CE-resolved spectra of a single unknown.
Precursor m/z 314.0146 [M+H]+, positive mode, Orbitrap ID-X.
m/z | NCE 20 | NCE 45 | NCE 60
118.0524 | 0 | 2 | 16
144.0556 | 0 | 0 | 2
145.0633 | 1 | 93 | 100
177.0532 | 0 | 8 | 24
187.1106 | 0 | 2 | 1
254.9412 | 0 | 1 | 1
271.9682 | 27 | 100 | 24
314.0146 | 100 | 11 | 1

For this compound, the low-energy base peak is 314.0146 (C11H13IN3+) and the high-energy base peak is 145.0633 (C8H7N3+).
- Exercise: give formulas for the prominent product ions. 271.9682 C8H7IN3+; 145.0633 C8H7N3+
- Provide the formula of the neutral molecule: C11H12IN3
- SMILES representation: CC(C)Nc1ncnc2ccc(I)cc12
- Compound: 6-iodo-N-(propan-2-yl)quinazolin-4-amine
